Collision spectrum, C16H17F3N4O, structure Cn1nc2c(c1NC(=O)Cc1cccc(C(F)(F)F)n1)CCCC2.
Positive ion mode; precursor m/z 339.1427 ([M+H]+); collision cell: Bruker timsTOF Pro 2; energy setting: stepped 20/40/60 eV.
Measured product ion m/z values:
339.1436 -> 36;
178.0980 -> 100;
136.0510 -> 38
